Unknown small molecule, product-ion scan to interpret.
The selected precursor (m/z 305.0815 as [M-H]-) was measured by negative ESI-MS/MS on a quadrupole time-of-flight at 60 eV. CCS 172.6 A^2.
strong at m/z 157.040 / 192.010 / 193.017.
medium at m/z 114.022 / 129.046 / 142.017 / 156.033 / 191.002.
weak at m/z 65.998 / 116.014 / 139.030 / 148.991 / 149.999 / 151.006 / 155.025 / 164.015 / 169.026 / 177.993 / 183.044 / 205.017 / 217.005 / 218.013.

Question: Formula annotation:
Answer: C14H15ClN4O2
Question: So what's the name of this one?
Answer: 6-chloro-2-[(4-methyl-3-oxopiperazin-1-yl)methyl]-3,4-dihydroquinazolin-4-one
Question: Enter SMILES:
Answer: CN1CCN(Cc2nc3ccc(Cl)cc3c(=O)[nH]2)CC1=O
